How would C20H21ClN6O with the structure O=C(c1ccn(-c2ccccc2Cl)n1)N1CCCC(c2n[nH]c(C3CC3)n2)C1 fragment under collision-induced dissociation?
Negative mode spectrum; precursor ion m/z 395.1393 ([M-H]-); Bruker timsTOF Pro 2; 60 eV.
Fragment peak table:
ABUNDANT (over 30%) | 177.023 [C9H6ClN2-]; 150.011; 141.047 [C9H5N2-]
LESS ABUNDANT (5 to 30%) | 114.035; 121.062; 134.075
CCS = 219.0
